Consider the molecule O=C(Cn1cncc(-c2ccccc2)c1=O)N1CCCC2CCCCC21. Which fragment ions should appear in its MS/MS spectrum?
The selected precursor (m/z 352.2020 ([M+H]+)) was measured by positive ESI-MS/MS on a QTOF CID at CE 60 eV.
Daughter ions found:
strong (>30%): 79.055 84.082 91.055 93.070 95.086 118.066 130.066 138.129
